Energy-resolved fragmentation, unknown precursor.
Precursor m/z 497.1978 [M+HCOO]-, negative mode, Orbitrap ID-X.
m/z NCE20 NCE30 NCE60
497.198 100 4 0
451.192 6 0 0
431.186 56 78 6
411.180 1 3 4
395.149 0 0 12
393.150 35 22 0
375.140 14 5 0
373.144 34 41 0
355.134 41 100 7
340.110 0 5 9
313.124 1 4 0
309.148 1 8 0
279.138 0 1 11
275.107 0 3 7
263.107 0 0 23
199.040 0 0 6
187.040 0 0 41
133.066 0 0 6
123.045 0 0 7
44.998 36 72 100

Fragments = 431.186 C24H28FO6-; 395.149 C23H23O6-
Formula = C24H30F2O6
Smiles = CC1(C)OC2CC3C4CC(F)C5=CC(=O)C=CC5(C)C4(F)C(O)CC3(C)C2(C(=O)CO)O1
Name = Fluocinolone acetonide
